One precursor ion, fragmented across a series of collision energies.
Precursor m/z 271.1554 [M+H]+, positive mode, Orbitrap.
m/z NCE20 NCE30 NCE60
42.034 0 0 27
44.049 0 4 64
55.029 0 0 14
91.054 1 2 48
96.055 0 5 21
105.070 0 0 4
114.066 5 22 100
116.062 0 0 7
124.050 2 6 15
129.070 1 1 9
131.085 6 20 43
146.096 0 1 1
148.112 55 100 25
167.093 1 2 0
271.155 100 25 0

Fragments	148.112 C10H14N+, 131.085 C10H11+, 124.050 C5H6N3O+, 96.055 C4H6N3+, 91.054 C7H7+, 44.049 C2H6N+, 42.034 C2H4N+
Formula	C15H18N4O
Smiles	Cc1nc(CC(=O)N2Cc3ccccc3CC2C)n[nH]1
